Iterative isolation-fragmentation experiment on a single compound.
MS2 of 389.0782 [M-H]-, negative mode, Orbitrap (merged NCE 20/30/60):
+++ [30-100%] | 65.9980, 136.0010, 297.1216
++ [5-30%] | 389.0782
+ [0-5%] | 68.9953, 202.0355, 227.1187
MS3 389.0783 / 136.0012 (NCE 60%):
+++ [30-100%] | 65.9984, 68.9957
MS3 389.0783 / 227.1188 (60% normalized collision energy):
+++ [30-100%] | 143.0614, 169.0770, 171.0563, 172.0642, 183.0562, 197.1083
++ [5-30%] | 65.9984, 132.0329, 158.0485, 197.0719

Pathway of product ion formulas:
C16H16F3N2O4S-, minus C12H15NO3S gives C4HF3NO-
- What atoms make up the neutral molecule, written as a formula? C16H17F3N2O4S
- Translate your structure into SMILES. O=S(=O)(NCCC1=CCCCC1)c1ccc(-c2cc(C(F)(F)F)on2)o1
- What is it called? N-[2-(CYCLOHEX-1-EN-1-YL)ETHYL]-5-[5-(TRIFLUOROMETHYL)-1,2-OXAZOL-3-YL]FURAN-2-SULFONAMIDE
